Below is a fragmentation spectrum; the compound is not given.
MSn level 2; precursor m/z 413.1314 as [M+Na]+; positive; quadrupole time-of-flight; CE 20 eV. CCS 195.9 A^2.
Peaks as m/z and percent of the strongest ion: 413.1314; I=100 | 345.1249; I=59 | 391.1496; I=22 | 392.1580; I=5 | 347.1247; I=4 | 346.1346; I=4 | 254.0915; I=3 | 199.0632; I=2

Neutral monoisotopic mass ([M+Na]+): 413.1314 - 22.9892 = 390.1422 Da
Accurate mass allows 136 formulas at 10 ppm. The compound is C17H24F2N2O4S (-0.8 ppm, 6 rings plus double bonds).
Assigned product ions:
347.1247 C15H21F2N2O3S+, loss of C2H3NaO
346.1346 C15H23FN2O4S+, loss of C2HFNa
345.1249 C16H22N2NaO3S+, loss of CH2F2O
Fragments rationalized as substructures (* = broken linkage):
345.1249 *C1CCN(C(=O)c2cc(S(=O)(=O)N(CC)CC)ccc2C)C1
We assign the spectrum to 3-[(3S)-3-(difluoromethoxy)pyrrolidine-1-carbonyl]-N,N-diethyl-4-methylbenzene-1-sulfonamide, formula C17H24F2N2O4S, SMILES CCN(CC)S(=O)(=O)c1ccc(C)c(C(=O)N2CCC(OC(F)F)C2)c1.
Stereoisomers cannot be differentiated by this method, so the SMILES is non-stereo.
